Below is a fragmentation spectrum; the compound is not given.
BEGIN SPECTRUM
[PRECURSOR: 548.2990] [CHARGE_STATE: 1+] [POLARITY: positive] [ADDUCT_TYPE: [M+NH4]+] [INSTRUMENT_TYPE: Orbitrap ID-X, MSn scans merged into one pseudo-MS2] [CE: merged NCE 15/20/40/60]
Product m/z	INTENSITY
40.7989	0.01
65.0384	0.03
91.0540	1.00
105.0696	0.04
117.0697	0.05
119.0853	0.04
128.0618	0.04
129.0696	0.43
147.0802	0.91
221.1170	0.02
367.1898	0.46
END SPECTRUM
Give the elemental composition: C33H38O6. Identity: Glycerol phenylbutyrate. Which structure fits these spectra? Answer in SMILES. O=C(CCCc1ccccc1)OCC(COC(=O)CCCc1ccccc1)OC(=O)CCCc1ccccc1.
